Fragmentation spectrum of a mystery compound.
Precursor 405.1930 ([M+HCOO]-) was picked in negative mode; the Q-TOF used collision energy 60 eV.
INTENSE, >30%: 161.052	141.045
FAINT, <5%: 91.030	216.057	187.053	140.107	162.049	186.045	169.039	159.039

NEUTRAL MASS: 360.1962
PRECURSOR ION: C20H26FN4O4-
FRAGMENTS: 161.052 C9H6FN2-, 141.045 C9H5N2-
FORMULA: C19H25FN4O2
RDBE: 9
GROUPS: alcohol; urea; benzene ring; pyrrolidine; imidazole; aryl fluoride
SMILES: CCCC1(CO)CCN(C(=O)NCc2ccc(-n3ccnc3)c(F)c2)C1
